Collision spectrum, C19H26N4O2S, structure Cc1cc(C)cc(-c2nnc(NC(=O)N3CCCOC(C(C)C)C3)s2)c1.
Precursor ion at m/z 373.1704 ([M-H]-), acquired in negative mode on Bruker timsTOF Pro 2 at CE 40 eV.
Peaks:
# INTENSE (30-100%)
210.1252 / 112.1130 [C7H14N-]
# MODERATE (5-30%)
373.1720 [C19H25N4O2S-] / 204.0604 [C10H10N3S-]
CCS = 204.2
